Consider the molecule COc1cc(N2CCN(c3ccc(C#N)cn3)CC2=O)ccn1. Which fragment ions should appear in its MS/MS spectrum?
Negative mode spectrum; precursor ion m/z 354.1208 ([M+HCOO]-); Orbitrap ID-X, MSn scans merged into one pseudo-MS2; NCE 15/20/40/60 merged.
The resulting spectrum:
41.998	5	CNO-
44.998	26
103.030	18	C6H3N2-
117.046	8	C7H5N2-
123.056	3	C6H7N2O-
129.046	3	C8H5N2-
131.025	3	C7H3N2O-
144.057	13	C8H6N3-
149.072	9	C8H9N2O-
157.028	4	C8H3N3O-
158.036	100	C8H4N3O-
158.072	4	C9H8N3-
172.052	6	C9H6N3O-
308.115	60	C16H14N5O2-
